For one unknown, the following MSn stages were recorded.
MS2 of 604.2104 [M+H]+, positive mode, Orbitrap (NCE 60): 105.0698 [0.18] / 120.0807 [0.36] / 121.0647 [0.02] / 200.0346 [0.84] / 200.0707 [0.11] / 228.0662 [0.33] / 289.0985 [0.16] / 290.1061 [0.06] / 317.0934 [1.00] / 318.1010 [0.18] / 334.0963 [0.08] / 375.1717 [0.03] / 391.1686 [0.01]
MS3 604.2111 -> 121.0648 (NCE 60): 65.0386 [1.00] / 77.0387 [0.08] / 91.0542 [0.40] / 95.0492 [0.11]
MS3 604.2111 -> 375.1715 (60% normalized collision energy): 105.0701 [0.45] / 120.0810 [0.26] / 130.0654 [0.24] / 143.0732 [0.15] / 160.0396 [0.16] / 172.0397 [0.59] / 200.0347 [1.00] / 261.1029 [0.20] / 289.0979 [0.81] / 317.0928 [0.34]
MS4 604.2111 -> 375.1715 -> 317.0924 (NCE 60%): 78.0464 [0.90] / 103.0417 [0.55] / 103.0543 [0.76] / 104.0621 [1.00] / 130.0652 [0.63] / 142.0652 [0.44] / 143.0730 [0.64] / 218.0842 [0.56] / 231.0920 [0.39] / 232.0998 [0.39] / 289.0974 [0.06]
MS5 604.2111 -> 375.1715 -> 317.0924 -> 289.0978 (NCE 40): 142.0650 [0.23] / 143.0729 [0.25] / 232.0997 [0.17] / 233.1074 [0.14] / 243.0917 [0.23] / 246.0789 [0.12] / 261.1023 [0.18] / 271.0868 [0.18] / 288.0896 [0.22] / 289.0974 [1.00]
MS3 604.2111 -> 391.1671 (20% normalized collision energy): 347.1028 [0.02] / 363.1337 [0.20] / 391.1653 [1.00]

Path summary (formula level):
C32H34N3O7S+ -(C24H25N3O6S)-> C8H9O+
C32H34N3O7S+ -(C9H11NO4S)-> C23H23N2O3+ -(C4H10)-> C19H13N2O3+ -(CO)-> C18H13N2O2+
formula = C32H33N3O7S
class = Pyrroloquinolines
smiles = CCOc1c2c(c(OCC)c3ncccc13)CN(c1ccc(CS(=O)(=O)NC(=O)Cc3ccccc3OC)cc1C)C2=O
